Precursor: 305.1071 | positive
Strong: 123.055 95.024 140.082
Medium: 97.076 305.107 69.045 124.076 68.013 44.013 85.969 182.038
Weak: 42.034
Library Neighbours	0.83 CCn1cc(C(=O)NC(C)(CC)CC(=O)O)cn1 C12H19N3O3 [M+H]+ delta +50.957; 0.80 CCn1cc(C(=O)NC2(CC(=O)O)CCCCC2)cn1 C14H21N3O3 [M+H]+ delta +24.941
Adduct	[M+H]+
Candidate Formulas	C14H13F5N2 (-0.2 ppm), C14H16N4O2S (+1.4 ppm), C8H22Cl2N6S (-1.8 ppm), C9H20O11 (-2.4 ppm); 26 CHNOPSFCl formulas within 5 ppm
Formula	C14H16N4O2S
Fragments	140.082 C6H10N3O+; 123.055 C6H7N2O+; 95.024 C4H3N2O+
Smiles	C(C)n1cc(C(=O)NC(=S)Nc2cccc(OC)c2)cn1
Instrument	Orbitrap ID-X, MSn scans merged into one pseudo-MS2
Collision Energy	NCE 15/20/40/60 merged
